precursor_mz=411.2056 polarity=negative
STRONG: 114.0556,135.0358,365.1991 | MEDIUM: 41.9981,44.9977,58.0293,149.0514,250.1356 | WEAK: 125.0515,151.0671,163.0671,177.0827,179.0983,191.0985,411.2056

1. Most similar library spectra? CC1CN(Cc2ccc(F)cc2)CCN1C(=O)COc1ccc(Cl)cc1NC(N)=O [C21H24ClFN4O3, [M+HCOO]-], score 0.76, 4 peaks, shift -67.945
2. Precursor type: [M+HCOO]-
3. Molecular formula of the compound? C18H27FN4O3
4. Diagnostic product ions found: 41.9981 = cyanate
5. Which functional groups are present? amide; alcohol; aniline nitrogen; urea; benzene ring; aryl fluoride
6. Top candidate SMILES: CC(=O)N1CCCN(c2ccc(F)cc2NC(=O)NC(C)(C)CO)CC1
7. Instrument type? Orbitrap ID-X
8. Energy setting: stepped or merged NCE 15/20/60
